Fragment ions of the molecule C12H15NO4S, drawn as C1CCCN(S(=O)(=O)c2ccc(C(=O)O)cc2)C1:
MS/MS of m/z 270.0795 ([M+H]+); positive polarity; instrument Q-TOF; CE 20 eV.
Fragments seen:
mz 84.0807 | int 88 | id C5H10N+
mz 85.0886 | int 47 | id C5H11N+
mz 121.0292 | int 3 | id C7H5O2+
mz 184.9907 | int 6 | id C7H5O4S+
mz 214.0175 | int 4 | id C8H8NO4S+
mz 270.0802 | int 100 | id C12H16NO4S+
Ion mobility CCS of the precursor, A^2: 157.1
